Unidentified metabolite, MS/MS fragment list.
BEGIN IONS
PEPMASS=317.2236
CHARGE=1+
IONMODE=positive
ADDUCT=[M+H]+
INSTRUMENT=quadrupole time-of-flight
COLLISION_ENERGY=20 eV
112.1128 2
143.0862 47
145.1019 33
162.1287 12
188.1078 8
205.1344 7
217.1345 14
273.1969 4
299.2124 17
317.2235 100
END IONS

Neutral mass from [M+H]+: 317.2236 - 1.0073 = 316.2163 Da.
How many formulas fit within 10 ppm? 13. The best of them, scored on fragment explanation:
C19H28N2O2 +3.9 ppm, 100%
C9H26F2N8O2 +5.2 ppm, 70%
C24H28 -8.8 ppm, 56%
We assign C19H28N2O2, which fits the MS/MS peaks best (+3.9 ppm; RDBE = 7).
Can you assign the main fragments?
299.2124 C19H27N2O+, loss of water (H2O)
273.1969 C17H25N2O+, loss of C2H4O
217.1345 C13H17N2O+, loss of C6H12O
205.1344 C12H17N2O+, loss of C7H12O
188.1078 C12H14NO+, loss of C7H15NO
162.1287 C11H16N+, loss of C8H13NO2
145.1019 C11H13+, loss of C8H16N2O2
143.0862 C11H11+, loss of C8H18N2O2
Which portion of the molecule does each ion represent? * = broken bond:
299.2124 *C(C)CC(CNC(=O)N1CC(Cc2ccc(C)cc2)C1)C(*)C
217.1345 *CNC(=O)N1CC(Cc2ccc(C)cc2)C1
205.1344 *NC(=O)N1CC(Cc2ccc(C)cc2)C1
188.1078 *C(=O)N1CC(Cc2ccc(C)cc2)C1
Our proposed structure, C(c1ccc(C)cc1)C1CN(C(=O)NCC2CC(C)OC2C)C1, matches the formula C19H28N2O2.
